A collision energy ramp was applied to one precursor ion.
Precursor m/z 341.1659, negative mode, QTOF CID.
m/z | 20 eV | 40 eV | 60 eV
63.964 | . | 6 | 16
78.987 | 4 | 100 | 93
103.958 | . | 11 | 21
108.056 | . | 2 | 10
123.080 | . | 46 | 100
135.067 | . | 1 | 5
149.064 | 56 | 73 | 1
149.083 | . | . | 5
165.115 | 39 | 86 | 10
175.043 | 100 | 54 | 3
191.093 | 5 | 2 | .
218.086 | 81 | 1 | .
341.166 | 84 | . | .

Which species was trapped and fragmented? [M-H]-. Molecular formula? C15H26N4O3S. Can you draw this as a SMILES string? C(=O)(CS(=O)(=O)CCC(C)C)N1CCn2c(nnc2C(C)C)C1.
